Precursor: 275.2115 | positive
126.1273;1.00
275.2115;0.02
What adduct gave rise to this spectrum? [M+H]+. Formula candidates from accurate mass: C17H26N2O (-1.1 ppm), C10H23FN8 (+4.6 ppm). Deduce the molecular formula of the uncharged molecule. C17H26N2O. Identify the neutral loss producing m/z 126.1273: C9H11NO. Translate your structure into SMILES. CCCN1CCCCC1C(=O)Nc1c(C)cccc1C. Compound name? Ropivacaine. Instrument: Orbitrap ID-X. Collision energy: NCE 30%.
